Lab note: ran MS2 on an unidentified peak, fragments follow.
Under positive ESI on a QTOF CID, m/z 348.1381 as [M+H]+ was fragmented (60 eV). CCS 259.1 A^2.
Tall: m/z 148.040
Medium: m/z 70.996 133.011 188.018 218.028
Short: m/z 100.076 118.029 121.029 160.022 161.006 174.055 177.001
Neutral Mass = 347.1304
Precursor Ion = C17H22N3O3S+
Fragments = 218.028 C11H8NO2S+; 188.018 C10H6NOS+; 121.029 C7H5O2+
Diagnostic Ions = 100.076 = methylene-morpholinium
Formula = C17H21N3O3S
Rdbe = 9
Groups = secondary amine; tertiary amine; benzene ring; morpholine; thiazole
Smiles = CN1CCOC(CNCc2csc(-c3ccc4c(c3)OCO4)n2)C1
